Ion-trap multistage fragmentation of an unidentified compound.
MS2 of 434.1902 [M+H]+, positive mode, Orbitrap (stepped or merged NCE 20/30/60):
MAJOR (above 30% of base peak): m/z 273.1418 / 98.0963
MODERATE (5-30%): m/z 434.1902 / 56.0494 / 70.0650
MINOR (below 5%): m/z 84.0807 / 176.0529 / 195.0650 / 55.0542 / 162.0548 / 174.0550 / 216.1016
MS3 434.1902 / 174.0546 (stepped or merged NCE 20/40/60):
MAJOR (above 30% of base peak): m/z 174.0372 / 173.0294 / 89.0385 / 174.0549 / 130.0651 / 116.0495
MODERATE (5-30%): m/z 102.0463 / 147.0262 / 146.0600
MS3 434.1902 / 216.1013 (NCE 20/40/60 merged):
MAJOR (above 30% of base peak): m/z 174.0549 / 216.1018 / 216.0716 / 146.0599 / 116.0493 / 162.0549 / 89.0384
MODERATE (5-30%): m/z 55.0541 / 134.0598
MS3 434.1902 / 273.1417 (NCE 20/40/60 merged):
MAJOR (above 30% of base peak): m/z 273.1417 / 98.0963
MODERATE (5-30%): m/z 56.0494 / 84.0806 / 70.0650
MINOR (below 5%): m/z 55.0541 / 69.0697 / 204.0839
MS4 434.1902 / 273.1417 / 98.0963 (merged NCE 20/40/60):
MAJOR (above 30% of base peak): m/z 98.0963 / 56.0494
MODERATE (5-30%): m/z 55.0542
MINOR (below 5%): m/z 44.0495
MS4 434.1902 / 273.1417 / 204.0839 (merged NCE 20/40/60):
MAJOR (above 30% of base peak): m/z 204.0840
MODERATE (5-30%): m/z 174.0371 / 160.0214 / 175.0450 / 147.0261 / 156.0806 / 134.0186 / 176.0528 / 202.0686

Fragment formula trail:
C25H28N3O2S+, minus C15H20N2S gives C10H8NO2+
C25H28N3O2S+, minus C12H14N2S gives C13H14NO2+
C25H28N3O2S+, minus C9H7NO2 gives C16H21N2S+, minus C10H9NS gives C6H12N+
C25H28N3O2S+, minus C9H7NO2 gives C16H21N2S+, minus C4H7N gives C12H14NS+
1. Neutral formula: C25H27N3O2S
2. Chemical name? Brexpiprazole
3. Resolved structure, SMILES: c1(N2CCN(CCCCOc3ccc4ccc(=O)[nH]c4c3)CC2)cccc2sccc12
